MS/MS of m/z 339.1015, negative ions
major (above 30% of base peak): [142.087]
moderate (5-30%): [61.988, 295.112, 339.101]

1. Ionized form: [M-H]-
2. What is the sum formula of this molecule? C15H20N2O5S
3. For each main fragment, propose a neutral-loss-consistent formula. 295.112 C14H19N2O3S-; 142.087 C7H12NO2-
4. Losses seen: CO2 (carbon dioxide) to 295.112
5. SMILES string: CS(=O)(=O)c1ccc(NC(=O)N2CCCC(CC(=O)O)C2)cc1
6. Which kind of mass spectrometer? Orbitrap ID-X
7. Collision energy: 15% (normalized)
